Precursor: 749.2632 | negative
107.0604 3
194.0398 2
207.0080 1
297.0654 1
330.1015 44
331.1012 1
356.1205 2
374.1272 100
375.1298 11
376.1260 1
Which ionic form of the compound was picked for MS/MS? [2M-H]-. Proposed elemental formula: C19H22ClN3O3. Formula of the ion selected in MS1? C38H43Cl2N6O6-. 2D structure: COc1cc2c(cc1Cl)CN(C(=O)c1n[nH]c3c1CC(C)OC3C)CC2. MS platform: Bruker timsTOF Pro 2. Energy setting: 60 eV. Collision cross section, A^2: 270.2.
